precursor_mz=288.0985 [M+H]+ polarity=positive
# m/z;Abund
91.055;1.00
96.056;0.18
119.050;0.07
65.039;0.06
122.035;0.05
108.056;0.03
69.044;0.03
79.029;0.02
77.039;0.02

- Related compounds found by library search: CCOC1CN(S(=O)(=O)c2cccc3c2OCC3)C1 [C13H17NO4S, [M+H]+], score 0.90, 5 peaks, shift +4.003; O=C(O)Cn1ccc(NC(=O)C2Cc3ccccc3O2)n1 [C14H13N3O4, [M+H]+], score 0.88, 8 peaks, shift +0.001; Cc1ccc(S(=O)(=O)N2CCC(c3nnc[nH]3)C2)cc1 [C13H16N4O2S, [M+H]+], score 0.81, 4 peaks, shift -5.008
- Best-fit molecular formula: C14H13N3O4
- Assign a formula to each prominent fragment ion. 122.035 C5H4N3O+, 119.050 C8H7O+, 108.056 C5H6N3+, 96.056 C4H6N3+, 91.055 C7H7+, 69.044 C3H5N2+, 65.039 C5H5+
- Substructure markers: 91.055 = benzyl/tropylium; 77.039 = phenyl
- Deduced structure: O=C(O)Cn1ccc(NC(=O)C2COc3ccccc32)n1
- Which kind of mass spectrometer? Bruker timsTOF Pro 2
- Collision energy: 60 eV
- CCS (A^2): 166.7
